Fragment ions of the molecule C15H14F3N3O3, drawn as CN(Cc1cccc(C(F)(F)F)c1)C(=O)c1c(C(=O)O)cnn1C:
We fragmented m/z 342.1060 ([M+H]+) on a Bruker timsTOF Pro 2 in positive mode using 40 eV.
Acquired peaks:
137.035|21 137.040|147 141.052|52 157.046|101 159.042|1000 166.059|29
221.091|42
